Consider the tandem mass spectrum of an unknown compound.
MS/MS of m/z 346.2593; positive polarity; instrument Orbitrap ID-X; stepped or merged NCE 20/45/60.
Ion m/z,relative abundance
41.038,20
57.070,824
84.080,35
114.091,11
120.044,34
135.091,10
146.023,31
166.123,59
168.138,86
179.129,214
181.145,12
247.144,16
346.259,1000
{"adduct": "[M+H]+", "formula": "C19H31N5O", "smiles": "C1CC(N(c2cc(N(C)C)ncn2)C2CC2)CCN1C(=O)C(C)(C)C"}
